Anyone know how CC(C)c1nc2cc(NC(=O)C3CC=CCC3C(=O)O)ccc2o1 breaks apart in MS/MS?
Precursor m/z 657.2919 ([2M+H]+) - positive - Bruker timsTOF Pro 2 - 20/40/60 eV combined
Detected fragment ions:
mz,intensity,formula
177.103,12,C10H13N2O+
203.081,7,C11H11N2O2+
214.086,3,C13H12NO2+
311.140,17,C18H19N2O3+
329.150,100,C18H21N2O4+
Ion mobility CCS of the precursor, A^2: 246.3
